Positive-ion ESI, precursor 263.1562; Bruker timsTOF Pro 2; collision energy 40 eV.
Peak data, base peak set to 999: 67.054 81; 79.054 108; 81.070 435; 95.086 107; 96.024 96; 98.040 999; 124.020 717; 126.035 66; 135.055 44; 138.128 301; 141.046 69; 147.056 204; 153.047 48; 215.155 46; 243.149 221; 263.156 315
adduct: [M+H]+
formula: C15H19FN2O
smiles: C1N(C(=O)c2ccncc2F)CCC12CCCCC2
